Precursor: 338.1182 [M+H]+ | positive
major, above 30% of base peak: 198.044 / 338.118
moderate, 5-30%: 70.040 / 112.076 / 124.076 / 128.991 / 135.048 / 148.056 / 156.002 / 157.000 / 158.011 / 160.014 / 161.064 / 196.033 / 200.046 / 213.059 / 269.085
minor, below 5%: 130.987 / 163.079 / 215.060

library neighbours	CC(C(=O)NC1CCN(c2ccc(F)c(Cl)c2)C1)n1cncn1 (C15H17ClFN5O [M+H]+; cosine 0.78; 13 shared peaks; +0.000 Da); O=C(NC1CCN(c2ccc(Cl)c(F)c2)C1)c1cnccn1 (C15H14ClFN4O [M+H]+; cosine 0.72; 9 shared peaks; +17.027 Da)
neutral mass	337.1106
formula	C15H17ClFN5O
smiles	CC(C(=O)NC1CCN(c2ccc(Cl)c(F)c2)C1)n1cncn1
instrument	Bruker timsTOF Pro 2
collision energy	20/40/60 eV combined
ccs	179.6
